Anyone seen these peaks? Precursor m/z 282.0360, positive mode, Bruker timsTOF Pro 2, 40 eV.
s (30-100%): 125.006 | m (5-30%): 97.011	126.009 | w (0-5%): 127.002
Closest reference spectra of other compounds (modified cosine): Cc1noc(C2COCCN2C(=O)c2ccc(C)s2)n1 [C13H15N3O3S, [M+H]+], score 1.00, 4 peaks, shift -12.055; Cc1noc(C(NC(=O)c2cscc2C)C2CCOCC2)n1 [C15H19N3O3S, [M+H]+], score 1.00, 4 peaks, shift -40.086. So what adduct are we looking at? [M+H]+. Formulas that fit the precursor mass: C11H11N3O2S2 (-1.9 ppm), C7H11ClF3NO5 (+3.3 ppm), C13H12ClNO2S (+3.5 ppm), C6H11F3NO6P (+4.0 ppm), C19H7NS (-4.3 ppm); 52 CHNOPSFCl formulas within 10 ppm. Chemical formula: C13H12ClNO2S. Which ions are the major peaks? 125.006 C6H5OS+, 97.011 C5H5S+. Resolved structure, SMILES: COc1ccc(Cl)cc1NC(=O)c1ccc(C)s1. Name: N-(5-chloro-2-methoxyphenyl)-5-methylthiophene-2-carboxamide.
